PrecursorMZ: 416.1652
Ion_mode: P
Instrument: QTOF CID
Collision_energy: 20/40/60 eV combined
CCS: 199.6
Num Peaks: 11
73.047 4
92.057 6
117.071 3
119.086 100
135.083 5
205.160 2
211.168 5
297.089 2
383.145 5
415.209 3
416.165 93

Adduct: [M+K]+
Neutral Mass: 377.2025
Candidate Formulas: C13H27N7O6 (-0.6 ppm), C21H31NO3S (-1.1 ppm), C16H32ClN5OS (+1.1 ppm); 46 CHNOPSFCl formulas within 10 ppm
Formula: C21H31NO3S
Groups: amide, sulfone, benzene ring
Smiles: O=C(CC1CCS(=O)(=O)C1)NC(Cc1ccccc1)CC1CCCCC1
